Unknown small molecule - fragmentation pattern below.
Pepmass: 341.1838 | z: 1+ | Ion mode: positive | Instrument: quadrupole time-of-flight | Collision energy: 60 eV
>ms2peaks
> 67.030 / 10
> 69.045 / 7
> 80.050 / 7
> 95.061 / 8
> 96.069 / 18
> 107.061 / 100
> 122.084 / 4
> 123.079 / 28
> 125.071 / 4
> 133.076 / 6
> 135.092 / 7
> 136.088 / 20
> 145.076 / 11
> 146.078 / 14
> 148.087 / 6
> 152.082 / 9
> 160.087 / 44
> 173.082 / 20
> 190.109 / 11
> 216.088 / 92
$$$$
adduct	[M+H]+
neutral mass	340.1760
precursor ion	C16H21N8O+
fragments	216.088 C10H10N5O+; 173.082 C9H9N4+; 107.061 C6H7N2+
formula	C16H20N8O
rdbe	11
groups	urea, imidazole, pyrazole, pyrimidine
smiles	Cc1cc(C)nc(-n2nccc2NC(=O)NCCCn2ccnc2)n1
